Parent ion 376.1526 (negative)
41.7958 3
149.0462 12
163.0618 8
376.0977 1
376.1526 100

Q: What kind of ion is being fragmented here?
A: [M-H]-
Q: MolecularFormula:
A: C19H19N7O2
Q: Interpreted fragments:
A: 163.0618 C7H7N4O-, 149.0462 C6H5N4O-
Q: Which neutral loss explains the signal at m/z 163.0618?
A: C12H11N3O
Q: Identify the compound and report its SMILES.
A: C(C(=O)Nc1cc(C)nn1Cc1ccccc1)n1cnc2c(cnn2C)c1=O
Q: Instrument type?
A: Orbitrap ID-X
Q: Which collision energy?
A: NCE 20%
